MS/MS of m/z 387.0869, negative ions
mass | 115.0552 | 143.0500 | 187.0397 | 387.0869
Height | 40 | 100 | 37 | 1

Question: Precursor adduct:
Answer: [M-H]-
Question: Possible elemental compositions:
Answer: C11H22ClF4N2O4P (0.0 ppm), C23H16O6 (-1.3 ppm), C19H18ClFN4S (+4.4 ppm); 90 CHNOPSFCl formulas within 5 ppm
Question: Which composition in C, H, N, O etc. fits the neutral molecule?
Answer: C23H16O6
Question: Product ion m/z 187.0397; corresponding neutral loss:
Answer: C12H8O3
Question: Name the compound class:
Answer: Naphthalenes / Naphthalenecarboxylic acids and derivatives
Question: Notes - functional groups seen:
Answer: carboxylic acid, phenol, benzene ring
Question: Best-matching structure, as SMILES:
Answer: O=C(O)c1cc2ccccc2c(Cc2c(O)c(C(=O)O)cc3ccccc23)c1O
Question: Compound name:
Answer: Pamoic acid
Question: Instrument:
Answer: Orbitrap ID-X, MSn scans merged into one pseudo-MS2
Question: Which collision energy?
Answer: NCE 15/20/40/60 merged
